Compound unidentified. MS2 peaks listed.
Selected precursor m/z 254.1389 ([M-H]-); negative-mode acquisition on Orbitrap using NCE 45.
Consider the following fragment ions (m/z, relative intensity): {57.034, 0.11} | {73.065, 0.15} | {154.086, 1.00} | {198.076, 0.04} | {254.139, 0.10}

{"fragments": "198.076 C9H12NO4-, 154.086 C8H12NO2-, 73.065 C4H9O-, 57.034 C3H5O-", "neutral_losses": "C4H8 (butene) to 198.076, C5H8O2 (C5H8O2 (Boc group as isobutene + CO2)) to 154.086", "formula": "C13H21NO4", "rdbe": "4", "groups": "carboxylic acid, carbamate, piperidine", "smiles": "CC(C)(C)OC(=O)N1CC2CCC(C1)C2C(=O)O"}
